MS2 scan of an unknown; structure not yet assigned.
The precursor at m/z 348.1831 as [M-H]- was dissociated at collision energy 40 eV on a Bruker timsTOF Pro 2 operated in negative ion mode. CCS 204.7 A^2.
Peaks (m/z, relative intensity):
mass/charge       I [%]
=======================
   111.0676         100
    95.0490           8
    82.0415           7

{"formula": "C20H23N5O", "name": "1-[bis(3-methylphenyl)methyl]-3-[(3-methyl-1H-1,2,4-triazol-5-yl)methyl]urea", "smiles": "Cc1cccc(C(NC(=O)NCc2nc(C)n[nH]2)c2cccc(C)c2)c1"}
